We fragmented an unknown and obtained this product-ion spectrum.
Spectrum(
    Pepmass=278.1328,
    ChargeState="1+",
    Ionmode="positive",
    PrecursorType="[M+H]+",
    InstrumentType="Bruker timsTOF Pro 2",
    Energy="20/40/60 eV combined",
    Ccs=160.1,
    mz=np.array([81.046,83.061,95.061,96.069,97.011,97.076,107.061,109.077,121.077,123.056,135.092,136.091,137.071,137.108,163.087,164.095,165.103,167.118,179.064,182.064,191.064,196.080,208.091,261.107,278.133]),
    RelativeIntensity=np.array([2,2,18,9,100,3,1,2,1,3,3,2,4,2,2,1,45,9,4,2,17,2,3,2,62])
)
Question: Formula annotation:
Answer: C14H19N3OS
Question: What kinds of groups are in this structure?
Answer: secondary amine, thiophene, imidazole
Question: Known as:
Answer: (2S,3S)-2-(1-methyl-1H-imidazol-2-yl)-N-[(thiophen-3-yl)methyl]oxan-3-amine
Question: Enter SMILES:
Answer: N(Cc1ccsc1)C1CCCOC1c1nccn1C
